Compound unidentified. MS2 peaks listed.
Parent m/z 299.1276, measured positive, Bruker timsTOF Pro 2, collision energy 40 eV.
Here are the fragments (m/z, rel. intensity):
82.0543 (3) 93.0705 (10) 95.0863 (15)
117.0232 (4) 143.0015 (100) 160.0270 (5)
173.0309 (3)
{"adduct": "[M+H]+", "neutral_mass": "298.1197", "precursor_ion": "C13H20ClN4O2+", "fragments": "143.0015 C5H4ClN2O+, 95.0863 C7H11+, 93.0705 C7H9+", "formula": "C13H19ClN4O2", "rdbe": "6", "groups": "amide; pyrazole; aryl chloride", "smiles": "Cn1ncc(Cl)c1C(=O)NCC1CCC(C(N)=O)CC1"}
